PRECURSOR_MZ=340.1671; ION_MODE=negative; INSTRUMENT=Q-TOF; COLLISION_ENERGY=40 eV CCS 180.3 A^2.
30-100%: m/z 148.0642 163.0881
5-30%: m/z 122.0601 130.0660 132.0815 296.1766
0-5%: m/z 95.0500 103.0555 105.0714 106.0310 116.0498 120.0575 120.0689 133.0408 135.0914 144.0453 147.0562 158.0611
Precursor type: [M-H]-. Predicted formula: C19H23N3O3. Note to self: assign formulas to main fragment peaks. 163.0881 C9H11N2O-; 148.0642 C8H8N2O-; 130.0660 C9H8N-. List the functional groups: carboxylic acid, amide, benzene ring, pyrazole. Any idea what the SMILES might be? Cc1nn(C)c(C)c1C(C)C(=O)N1CCc2c(cccc2C(=O)O)C1.
